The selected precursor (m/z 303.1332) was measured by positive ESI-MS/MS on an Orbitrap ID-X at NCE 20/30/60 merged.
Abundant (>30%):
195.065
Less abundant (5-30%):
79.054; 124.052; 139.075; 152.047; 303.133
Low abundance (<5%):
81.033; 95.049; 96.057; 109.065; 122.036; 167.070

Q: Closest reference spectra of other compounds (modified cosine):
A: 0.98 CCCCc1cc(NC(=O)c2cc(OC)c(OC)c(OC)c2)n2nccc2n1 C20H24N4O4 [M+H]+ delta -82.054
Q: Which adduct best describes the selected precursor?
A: [M+H]+
Q: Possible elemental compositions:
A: C11H19ClN6O2 (+0.4 ppm), C16H18N2O4 (-2.4 ppm), C9H23FN4O2S2 (+4.2 ppm); 18 CHNOPSFCl formulas within 5 ppm
Q: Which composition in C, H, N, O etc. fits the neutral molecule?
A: C16H18N2O4
Q: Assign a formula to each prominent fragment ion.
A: 195.065 C10H11O4+; 152.047 C8H8O3+; 139.075 C8H11O2+
Q: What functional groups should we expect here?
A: amide, methoxy, benzene ring, pyridine
Q: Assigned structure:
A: COc1cc(C(=O)NCc2ccccn2)cc(OC)c1OC
